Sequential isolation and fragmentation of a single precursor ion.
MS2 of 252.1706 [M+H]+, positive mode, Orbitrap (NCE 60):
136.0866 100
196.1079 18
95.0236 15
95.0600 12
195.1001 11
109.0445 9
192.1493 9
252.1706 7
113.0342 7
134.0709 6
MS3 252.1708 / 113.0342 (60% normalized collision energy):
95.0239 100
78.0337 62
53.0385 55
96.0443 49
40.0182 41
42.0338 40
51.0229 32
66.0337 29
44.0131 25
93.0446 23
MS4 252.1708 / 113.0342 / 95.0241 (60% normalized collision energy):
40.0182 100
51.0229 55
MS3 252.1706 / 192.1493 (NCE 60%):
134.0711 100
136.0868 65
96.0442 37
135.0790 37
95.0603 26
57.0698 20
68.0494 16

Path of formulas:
C13H22N3O2+, minus C2H4O2 gives C11H18N3+
1. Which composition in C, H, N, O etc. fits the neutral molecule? C13H21N3O2
2. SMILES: COC(=O)C1CCn2c(nnc2CC(C)(C)C)C1
